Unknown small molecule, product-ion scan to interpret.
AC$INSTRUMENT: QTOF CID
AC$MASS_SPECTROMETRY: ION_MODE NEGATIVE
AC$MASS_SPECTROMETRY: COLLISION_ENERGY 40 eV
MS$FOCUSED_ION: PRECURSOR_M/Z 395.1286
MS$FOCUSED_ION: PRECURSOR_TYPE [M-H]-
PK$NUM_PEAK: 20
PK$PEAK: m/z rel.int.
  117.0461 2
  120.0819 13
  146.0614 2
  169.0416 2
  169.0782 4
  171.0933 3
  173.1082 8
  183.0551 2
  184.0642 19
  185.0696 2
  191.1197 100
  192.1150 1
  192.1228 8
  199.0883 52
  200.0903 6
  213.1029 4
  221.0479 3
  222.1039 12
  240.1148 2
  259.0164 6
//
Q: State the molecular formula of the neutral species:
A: C21H21ClN4O2
Q: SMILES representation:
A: Cc1cccc(C)c1NC(=O)CN(C)c1cnn(-c2ccccc2)c(=O)c1Cl
